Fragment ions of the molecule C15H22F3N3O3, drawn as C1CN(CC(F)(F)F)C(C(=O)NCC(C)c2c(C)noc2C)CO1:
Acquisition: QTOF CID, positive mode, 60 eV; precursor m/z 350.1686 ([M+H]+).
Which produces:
> 30 %: [168.0635 140.0685 138.0529 112.0373 110.0218 92.0313]
5–30 %: [150.0531 124.0376 85.0528 83.0108]
≤ 5 %: [130.0463 80.0504]
